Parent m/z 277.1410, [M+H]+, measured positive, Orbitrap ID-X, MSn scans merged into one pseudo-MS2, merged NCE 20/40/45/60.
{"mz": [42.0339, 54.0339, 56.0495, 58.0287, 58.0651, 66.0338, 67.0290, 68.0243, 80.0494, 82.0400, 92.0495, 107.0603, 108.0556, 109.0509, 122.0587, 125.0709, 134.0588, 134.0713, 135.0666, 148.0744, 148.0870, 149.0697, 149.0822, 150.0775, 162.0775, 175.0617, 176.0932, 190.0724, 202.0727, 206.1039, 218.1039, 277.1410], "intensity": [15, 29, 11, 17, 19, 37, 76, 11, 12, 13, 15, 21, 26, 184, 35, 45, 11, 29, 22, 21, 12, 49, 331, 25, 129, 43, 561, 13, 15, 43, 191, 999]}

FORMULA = C12H16N6O2
GROUPS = amide; morpholine; pyrimidine
SMILES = CNC(=O)C1CN(c2cc(C)nc3ncnn23)CCO1
